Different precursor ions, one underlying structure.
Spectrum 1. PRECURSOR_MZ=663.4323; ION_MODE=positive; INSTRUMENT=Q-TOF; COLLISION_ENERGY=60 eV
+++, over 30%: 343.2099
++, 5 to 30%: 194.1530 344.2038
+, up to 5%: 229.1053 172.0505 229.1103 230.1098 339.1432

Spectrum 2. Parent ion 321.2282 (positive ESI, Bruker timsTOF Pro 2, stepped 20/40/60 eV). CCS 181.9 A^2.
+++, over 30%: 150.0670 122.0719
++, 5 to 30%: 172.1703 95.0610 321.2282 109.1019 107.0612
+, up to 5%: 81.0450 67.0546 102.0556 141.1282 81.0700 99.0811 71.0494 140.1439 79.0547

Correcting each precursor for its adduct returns 320.2215 from 663.4323 as [2M+Na]+; 320.2209 from 321.2282 as [M+H]+.
- What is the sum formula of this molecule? C17H28N4O2
- Which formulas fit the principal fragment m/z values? from the [M+H]+ precursor, 172.1703 C10H22NO+; 150.0670 C7H8N3O+; 122.0719 C6H8N3+; 109.1019 C8H13+; 95.0610 C5H7N2+
- Compound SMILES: CCC1(CC)C(OC)CC1N(C)C(=O)NCc1ccnc(C)n1
